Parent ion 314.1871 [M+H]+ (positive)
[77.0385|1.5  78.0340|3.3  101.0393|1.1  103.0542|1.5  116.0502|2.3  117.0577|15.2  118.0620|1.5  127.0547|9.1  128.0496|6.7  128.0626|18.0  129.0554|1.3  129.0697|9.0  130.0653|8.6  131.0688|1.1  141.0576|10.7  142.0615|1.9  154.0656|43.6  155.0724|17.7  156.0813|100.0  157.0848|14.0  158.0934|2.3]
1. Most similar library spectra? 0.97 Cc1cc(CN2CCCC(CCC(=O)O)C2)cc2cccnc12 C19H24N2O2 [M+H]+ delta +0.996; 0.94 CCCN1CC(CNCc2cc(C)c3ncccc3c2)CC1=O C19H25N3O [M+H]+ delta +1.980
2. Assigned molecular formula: C18H23N3O2
3. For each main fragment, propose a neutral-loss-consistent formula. 156.0813 C11H10N+, 154.0656 C11H8N+, 141.0576 C10H7N+, 130.0653 C9H8N+, 127.0547 C10H7+
4. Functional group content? amide; alcohol; tertiary amine; benzene ring; pyridine; piperidine
5. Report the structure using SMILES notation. Cc1cc(CN2CCCC(O)(CC(N)=O)C2)cc2cccnc12
6. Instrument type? Bruker timsTOF Pro 2
7. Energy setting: 60 eV
8. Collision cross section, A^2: 177.9
